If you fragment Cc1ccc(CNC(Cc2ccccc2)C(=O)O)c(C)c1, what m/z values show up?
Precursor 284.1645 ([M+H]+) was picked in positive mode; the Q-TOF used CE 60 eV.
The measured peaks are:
strong (>30%): 91.0549 [C7H7+] 119.0868 [C9H11+]
medium (5-30%): 77.0387 [C6H5+] 103.0555 [C8H7+] 104.0626 [C8H8+] 115.0564 [C9H7+] 117.0714 [C9H9+]
weak (<5%): 79.0541 [C6H7+]
